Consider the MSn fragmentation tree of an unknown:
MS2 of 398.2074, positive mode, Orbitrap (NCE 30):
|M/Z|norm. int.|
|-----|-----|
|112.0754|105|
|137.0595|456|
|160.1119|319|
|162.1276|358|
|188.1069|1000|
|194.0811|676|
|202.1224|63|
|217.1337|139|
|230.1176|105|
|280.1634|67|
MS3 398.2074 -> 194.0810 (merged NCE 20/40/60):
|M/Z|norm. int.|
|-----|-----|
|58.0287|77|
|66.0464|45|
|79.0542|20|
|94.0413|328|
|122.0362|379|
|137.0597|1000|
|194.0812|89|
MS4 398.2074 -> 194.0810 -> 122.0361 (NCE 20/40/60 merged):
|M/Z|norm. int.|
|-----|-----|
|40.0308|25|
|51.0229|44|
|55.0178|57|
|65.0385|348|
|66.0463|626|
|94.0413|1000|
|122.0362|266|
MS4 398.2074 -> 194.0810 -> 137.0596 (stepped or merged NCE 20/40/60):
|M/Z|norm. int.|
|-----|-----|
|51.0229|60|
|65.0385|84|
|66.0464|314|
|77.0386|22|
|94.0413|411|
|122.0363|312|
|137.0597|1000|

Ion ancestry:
C22H28N3O4+ -(C12H16N2O)-> C10H12NO3+ -(C3H6NO)-> C7H6O2+
C22H28N3O4+ -(C12H16N2O)-> C10H12NO3+ -(C2H3NO)-> C8H9O2+
Adduct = [M+H]+
Formula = C22H27N3O4
Smiles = COc1cc(CNC(=O)N2CCCC2Cc2ccccc2)ccc1OCC(N)=O
Name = 2-benzyl-N-{[4-(carbamoylmethoxy)-3-methoxyphenyl]methyl}pyrrolidine-1-carboxamide
